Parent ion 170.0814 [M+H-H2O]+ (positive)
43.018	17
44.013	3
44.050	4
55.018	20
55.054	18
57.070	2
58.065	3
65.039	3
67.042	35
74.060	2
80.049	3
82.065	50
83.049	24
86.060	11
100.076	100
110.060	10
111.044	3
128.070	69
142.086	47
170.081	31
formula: C8H13NO4
class: Organic acids and derivatives > Keto acids and derivatives > Medium-chain keto acids and derivatives
groups: carboxylic acid; amide; ketone
smiles: C(=O)(CCC(=O)O)C(C)NC(C)=O
name: Alaremycin 2
instrument: Orbitrap ID-X, MSn scans merged into one pseudo-MS2
collision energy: merged NCE 20/30/40/60
